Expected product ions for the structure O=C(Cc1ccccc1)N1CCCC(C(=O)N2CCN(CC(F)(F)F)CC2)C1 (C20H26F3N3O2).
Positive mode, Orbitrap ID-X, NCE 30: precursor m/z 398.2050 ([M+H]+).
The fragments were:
# large (above 30% of base peak)
112.0754; 202.1226; 230.1177; 280.1638
# medium (5-30%)
84.0804; 169.0947; 192.1180; 398.2059
# small (below 5%)
290.0753
